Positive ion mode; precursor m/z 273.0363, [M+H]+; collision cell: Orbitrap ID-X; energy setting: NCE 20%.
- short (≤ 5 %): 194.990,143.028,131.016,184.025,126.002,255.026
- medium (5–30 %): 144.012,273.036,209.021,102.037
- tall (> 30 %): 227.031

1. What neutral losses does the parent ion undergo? CH2O2 (formic acid (or H2O + CO)) to 227.031
2. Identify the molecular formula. C10H12N2O3S2
3. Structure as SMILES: Cc1nc(C(=O)NC2(C(=O)O)CCSC2)cs1
4. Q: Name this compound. 3-(2-Methylthiazole-4-carboxamido)tetrahydrothiophene-3-carboxylic acid
